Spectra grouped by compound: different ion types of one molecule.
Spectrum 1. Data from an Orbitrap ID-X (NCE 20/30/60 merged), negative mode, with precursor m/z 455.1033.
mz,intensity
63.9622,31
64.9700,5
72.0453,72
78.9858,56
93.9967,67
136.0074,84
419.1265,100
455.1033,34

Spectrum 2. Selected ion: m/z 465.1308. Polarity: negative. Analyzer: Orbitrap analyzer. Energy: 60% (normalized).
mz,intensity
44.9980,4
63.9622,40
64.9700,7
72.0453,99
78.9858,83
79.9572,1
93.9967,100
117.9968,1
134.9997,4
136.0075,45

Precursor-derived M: 420.1339 from 455.1033 as [M+Cl]-; 420.1326 from 465.1308 as [M+HCOO]-.
Q: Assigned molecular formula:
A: C18H23F3N2O4S
Q: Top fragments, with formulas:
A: from the [M+Cl]- precursor, 419.1265 C18H22F3N2O4S-; 136.0074 C3H6NO3S-; 93.9967 CH4NO2S-; 78.9858 CH3O2S-; 72.0453 C3H6NO-
Q: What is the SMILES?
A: CNC(=O)CS(=O)(=O)C1CCN(C(=O)CCc2ccc(C(F)(F)F)cc2)CC1
